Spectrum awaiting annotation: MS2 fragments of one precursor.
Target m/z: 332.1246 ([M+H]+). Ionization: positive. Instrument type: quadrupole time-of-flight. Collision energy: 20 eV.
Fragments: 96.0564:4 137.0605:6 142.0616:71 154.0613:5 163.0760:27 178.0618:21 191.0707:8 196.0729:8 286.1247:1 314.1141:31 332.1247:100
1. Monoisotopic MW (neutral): 331.1168
2. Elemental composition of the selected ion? C16H18N3O5+
3. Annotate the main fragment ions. 314.1141 C16H16N3O4+; 163.0760 C10H11O2+; 142.0616 C5H8N3O2+
4. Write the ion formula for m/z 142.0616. C5H8N3O2+
5. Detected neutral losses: H2O (water) to 314.1141
6. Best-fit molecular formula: C16H17N3O5
7. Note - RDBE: 10
8. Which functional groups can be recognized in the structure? carboxylic acid; amide; methoxy; benzene ring; pyrazole
9. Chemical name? 2-[3-(7-methoxy-3,4-dihydro-2H-1-benzopyran-3-amido)-1H-pyrazol-1-yl]acetic acid
10. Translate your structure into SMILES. COc1ccc2c(c1)OCC(C(=O)Nc1ccn(CC(=O)O)n1)C2
